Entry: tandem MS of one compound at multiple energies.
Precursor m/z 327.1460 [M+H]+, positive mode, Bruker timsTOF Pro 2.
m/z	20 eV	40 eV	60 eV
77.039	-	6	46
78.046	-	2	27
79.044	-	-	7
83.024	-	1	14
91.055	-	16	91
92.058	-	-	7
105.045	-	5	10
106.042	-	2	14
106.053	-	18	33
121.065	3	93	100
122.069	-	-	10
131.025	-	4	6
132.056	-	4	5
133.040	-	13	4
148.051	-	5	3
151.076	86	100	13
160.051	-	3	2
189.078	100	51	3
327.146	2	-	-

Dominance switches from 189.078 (C9H9N4O+) to 121.065 (C8H9O+) across the collision energy range.
fragments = 189.078 C9H9N4O+, 151.076 C9H11O2+, 121.065 C8H9O+, 106.053 C6H6N2+, 91.055 C7H7+, 83.024 C3H3N2O+, 78.046 C6H6+, 77.039 C6H5+
formula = C17H18N4O3
smiles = c1(-c2ccnc(NCc3ccc(OC)cc3OC)c2)nc(C)no1
